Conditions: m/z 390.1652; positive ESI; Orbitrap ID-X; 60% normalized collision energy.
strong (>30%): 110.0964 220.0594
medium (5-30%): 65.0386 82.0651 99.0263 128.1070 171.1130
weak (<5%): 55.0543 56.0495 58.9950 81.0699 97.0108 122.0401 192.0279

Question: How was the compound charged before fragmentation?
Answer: [M+H]+
Question: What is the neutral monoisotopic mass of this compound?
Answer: 389.1573
Question: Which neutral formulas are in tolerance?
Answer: C28H20FN (-0.1 ppm), C20H21F6N (+0.3 ppm), C20H24FN3O2S (+1.5 ppm), C12H29ClFN7S2 (-4.9 ppm); 51 CHNOPSFCl formulas within 5 ppm
Question: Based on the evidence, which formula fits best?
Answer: C20H24FN3O2S
Question: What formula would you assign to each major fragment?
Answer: 220.0594 C12H11FNS+, 171.1130 C8H15N2O2+, 128.1070 C7H14NO+, 110.0964 C7H12N+, 82.0651 C5H8N+
Question: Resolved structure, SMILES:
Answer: CC(C)(NC(=O)OC1CN2CCC1CC2)c1csc(-c2ccc(F)cc2)n1
Question: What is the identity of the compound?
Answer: Ibiglustat
